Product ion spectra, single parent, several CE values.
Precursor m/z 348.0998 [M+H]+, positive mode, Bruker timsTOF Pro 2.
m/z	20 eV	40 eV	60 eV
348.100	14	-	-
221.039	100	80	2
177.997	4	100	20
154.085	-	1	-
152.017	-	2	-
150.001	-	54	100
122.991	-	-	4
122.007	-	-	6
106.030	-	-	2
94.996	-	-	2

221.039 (C10H9N2O2S+) rules the low-energy spectrum, and 150.001 (C7H4NOS+) rules the high-energy one.
Which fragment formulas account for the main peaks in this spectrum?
221.039 C10H9N2O2S+, 177.997 C8H4NO2S+, 150.001 C7H4NOS+
Molecular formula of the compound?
C14H16F3N3O2S
Putative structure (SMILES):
N(CC)(CCNC(=O)c1cnc(-c2ccco2)s1)CC(F)(F)F
